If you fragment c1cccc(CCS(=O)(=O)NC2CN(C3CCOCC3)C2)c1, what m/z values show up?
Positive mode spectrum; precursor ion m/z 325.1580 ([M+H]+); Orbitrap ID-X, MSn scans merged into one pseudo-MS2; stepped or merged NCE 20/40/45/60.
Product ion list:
51.0229 (27, C4H3+), 53.0385 (4, C4H5+), 67.0539 (2, C5H7+), 70.0648 (14, C4H8N+), 77.0384 (18, C6H5+), 79.0540 (20, C6H7+), 95.0490 (31, C6H7O+), 96.0805 (3, C6H10N+), 103.0541 (23, C8H7+), 105.0696 (88, C8H9+), 114.0910 (7, C6H12NO+), 325.1578 (100, C16H25N2O3S+)
